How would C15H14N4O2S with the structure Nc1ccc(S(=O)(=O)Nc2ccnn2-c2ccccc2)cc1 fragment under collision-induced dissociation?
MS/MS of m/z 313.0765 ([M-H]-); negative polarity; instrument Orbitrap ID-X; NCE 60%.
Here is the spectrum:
60.0087 48
63.9620 999
92.0502 387
107.0500 58
108.0453 48
111.9986 60
117.0456 27
156.0124 668
157.0644 61
171.0234 25
